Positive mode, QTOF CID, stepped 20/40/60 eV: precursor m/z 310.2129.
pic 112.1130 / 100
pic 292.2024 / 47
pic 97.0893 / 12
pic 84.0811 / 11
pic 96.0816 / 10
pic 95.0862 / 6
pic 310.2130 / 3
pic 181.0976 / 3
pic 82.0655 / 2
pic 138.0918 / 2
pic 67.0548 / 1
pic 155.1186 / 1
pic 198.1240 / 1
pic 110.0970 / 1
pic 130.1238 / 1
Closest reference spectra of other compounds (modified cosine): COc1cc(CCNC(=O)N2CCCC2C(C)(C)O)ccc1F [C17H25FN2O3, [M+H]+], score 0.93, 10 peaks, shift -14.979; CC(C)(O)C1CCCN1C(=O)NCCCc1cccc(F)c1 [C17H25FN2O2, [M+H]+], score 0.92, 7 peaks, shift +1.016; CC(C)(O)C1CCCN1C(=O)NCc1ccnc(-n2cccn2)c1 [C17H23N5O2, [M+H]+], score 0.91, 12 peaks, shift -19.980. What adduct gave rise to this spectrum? [M+H]+. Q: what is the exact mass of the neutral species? 309.2052. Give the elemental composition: C16H27N3O3. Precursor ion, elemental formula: C16H28N3O3+. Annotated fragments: 292.2024 C16H26N3O2+; 112.1130 C7H14N+; 97.0893 C6H11N+. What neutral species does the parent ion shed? H2O (water) to 292.2024. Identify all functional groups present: alcohol, urea, pyrrolidine. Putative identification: N-[3-(3,5-dimethyl-1,2-oxazol-4-yl)propyl]-2-(2-hydroxypropan-2-yl)pyrrolidine-1-carboxamide. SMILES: Cc1noc(C)c1CCCNC(=O)N1CCCC1C(C)(C)O.
